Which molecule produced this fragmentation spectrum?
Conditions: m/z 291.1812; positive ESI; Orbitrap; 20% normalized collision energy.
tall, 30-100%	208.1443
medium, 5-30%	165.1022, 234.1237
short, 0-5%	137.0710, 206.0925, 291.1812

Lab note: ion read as [M+H]+, so M = 291.1812 - 1.0073 = 290.1739 Da.
7 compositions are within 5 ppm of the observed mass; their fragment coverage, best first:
C15H22N4O2 -1.2 ppm, 100%
C10H23ClN8 +1.7 ppm, 100%
C8H19FN10O +4.1 ppm, 87%
C8H22N10S -3.6 ppm, 13%
C14H26O6 +3.4 ppm, 0%
Although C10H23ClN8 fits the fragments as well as C15H22N4O2 does, the formula is C15H22N4O2 (-1.2 ppm, RDBE 7).
Here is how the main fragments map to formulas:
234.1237 C12H16N3O2+, loss of C3H7N
208.1443 C11H18N3O+, loss of C4H5NO
165.1022 C9H13N2O+, loss of C6H10N2O
Substructures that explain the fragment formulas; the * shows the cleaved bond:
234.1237 *C(=O)N1CCN(c2cccc(OCC)n2)CC1
208.1443 *N1CCN(c2cccc(OCC)n2)CC1
Solution: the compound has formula C15H22N4O2 and SMILES CCOc1cccc(N2CCN(C(=O)NC3CC3)CC2)n1.
